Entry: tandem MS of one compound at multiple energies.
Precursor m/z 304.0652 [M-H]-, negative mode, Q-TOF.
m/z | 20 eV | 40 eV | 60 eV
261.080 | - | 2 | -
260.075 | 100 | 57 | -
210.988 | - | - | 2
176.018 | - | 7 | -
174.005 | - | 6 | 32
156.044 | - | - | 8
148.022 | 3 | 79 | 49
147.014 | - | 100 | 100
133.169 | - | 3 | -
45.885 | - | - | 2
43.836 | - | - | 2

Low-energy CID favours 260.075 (C14H14NO2S-), whereas high-energy CID favours 147.014 (C8H5NS-).
Interpreted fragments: 260.075 C14H14NO2S-, 174.005 C9H4NOS-, 148.022 C8H6NS-, 147.014 C8H5NS-. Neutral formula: C15H15NO4S. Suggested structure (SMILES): O=C(COCC1CC1)Nc1ccc2sc(C(=O)O)cc2c1.
